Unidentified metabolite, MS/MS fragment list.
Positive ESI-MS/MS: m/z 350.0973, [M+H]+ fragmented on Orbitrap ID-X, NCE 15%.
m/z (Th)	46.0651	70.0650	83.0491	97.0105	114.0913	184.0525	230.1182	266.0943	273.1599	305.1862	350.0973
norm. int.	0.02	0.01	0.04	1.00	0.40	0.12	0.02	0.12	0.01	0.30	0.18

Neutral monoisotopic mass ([M+H]+): 350.0973 - 1.0073 = 349.0900 Da
47 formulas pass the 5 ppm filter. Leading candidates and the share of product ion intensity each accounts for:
C17H20NO3PS -0.4 ppm, 85%
C9H16FN9OS2 -0.9 ppm, 85%
C18H20ClNO2S -0.9 ppm, 85%
C16H16FN3O3S +1.1 ppm, 85%
C11H19F4N3OS2 -1.6 ppm, 85%
While C18H20ClNO2S and C17H20NO3PS explain an equal share of the peaks, the assignment goes to C18H20ClNO2S (-0.9 ppm, RDBE 9).
Subformula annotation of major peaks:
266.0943 C14H17ClNO2+, loss of C4H4S
184.0525 C9H11ClNO+, loss of C9H10OS
114.0913 C6H12NO+, loss of C12H9ClOS
97.0105 C5H5S+, loss of C13H16ClNO2
83.0491 C5H7O+, loss of C13H14ClNOS
Fragment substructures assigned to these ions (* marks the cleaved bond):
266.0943 *CN(C(=O)Cc1ccccc1Cl)C1CCOCC1
184.0525 *CN(*)C(=O)Cc1ccccc1Cl
114.0913 *CN(*)C1CCOCC1
97.0105 *Cc1cccs1
Taken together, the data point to O=C(Cc1ccccc1Cl)N(Cc1cccs1)C1CCOCC1 (C18H20ClNO2S).
